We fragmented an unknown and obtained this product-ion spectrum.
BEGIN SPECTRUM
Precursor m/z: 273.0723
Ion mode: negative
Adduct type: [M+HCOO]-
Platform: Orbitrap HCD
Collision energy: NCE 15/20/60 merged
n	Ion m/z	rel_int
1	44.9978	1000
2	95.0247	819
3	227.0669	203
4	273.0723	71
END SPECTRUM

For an [M+HCOO]- ion, the uncharged species has mass 273.0723 - 44.9982 = 228.0741 Da.
Of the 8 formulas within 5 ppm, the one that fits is C9H12N2O5 (-2.3 ppm, RDBE 5).
Given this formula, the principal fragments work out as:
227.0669 C9H11N2O5-, loss of formic acid from the adduct (CH2O2)
95.0247 C4H3N2O-, loss of C6H10O6
Fragment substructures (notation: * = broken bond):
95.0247 *n1cccnc1=O
Compound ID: Zebularine; molecular formula C9H12N2O5; SMILES O=c1ncccn1C1OC(CO)C(O)C1O
